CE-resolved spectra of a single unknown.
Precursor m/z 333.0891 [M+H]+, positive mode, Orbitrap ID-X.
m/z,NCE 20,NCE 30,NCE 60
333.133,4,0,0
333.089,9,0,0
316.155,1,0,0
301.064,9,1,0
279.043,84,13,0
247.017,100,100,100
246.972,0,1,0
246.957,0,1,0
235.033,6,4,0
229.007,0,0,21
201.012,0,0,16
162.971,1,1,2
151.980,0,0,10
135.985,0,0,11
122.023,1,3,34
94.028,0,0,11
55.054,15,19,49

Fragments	279.043 C12H11N2O4S+, 247.017 C11H7N2O3S+, 229.007 C11H5N2O2S+, 201.012 C10H5N2OS+, 135.985 C6H2NOS+, 122.023 C6H4NO2+, 94.028 C5H4NO+, 55.054 C4H7+
Formula	C16H16N2O4S
Smiles	COC(=O)c1ccsc1NC(=O)c1ccnc(OCC2CC2)c1
